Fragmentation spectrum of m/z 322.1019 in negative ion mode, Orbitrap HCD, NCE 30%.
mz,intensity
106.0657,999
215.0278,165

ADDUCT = [M-H]-
FORMULA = C18H17N3OS
SMILES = c1cscc1-c1cncc(CNC(=O)Nc2cccc(C)c2)c1
